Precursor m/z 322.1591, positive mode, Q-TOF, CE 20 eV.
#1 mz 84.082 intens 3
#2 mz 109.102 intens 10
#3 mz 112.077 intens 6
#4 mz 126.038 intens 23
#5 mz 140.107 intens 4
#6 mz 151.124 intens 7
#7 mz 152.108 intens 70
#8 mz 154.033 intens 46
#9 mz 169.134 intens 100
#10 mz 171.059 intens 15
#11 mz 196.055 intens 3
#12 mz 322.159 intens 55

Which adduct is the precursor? [M+H]+. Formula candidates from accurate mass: C16H23N3O2S (+2.3 ppm), C9H23F3N5O2P (-7.2 ppm), C13H27N3O2S2 (-8.2 ppm); 34 CHNOPSFCl formulas within 10 ppm. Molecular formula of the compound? C16H23N3O2S. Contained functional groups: thiazole. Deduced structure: n1c(C2CCOC2C(C)(C)C)noc1Cc1csc(CC)n1.
